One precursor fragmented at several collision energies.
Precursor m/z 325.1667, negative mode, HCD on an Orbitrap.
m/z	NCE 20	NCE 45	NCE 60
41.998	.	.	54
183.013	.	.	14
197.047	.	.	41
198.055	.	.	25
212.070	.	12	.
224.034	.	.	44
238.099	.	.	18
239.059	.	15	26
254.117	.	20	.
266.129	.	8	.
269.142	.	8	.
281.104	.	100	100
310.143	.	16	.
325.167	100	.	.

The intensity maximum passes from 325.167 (C18H21N4O2-) at low energy to 281.104 (C15H13N4O2-) at high energy.
Fragmented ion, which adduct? [M-H]-
Assign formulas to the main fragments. 310.143 C17H18N4O2-; 281.104 C15H13N4O2-; 239.059 C12H7N4O2-; 238.099 C14H12N3O-; 212.070 C11H8N4O-; 41.998 CNO-
Determine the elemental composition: C18H22N4O2
Proposed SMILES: CCC(=O)Nc1nn(CC(C)C)c2nc3ccc(OC)cc3cc12
